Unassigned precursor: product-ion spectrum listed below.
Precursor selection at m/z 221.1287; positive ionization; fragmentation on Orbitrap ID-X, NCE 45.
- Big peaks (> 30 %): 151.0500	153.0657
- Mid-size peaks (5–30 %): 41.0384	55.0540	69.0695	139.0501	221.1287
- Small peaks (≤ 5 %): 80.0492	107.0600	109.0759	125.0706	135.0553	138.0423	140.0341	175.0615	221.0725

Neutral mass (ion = [M+H]+): 221.1287 - 1.0073 = 220.1214 Da.
Searched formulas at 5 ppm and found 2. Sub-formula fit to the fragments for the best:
C12H16N2O2 +1.1 ppm, 98%
C9H17FN2O3 -4.1 ppm, 22%
The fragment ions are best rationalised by C12H16N2O2 (delta +1.1 ppm, RDBE 6).
Annotated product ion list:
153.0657 C7H9N2O2+, loss of C5H8
151.0500 C7H7N2O2+, loss of C5H10
139.0501 C6H7N2O2+, loss of C6H10
138.0423 C6H6N2O2+, loss of C6H11
69.0695 C5H9+, loss of C7H8N2O2
55.0540 C4H7+, loss of C8H10N2O2
41.0384 C3H5+, loss of C9H12N2O2
Taken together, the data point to 2-[cyclopentyl(methyl)amino]pyridine-4-carboxylic acid (C12H16N2O2; CN(c1cc(C(=O)O)ccn1)C1CCCC1).
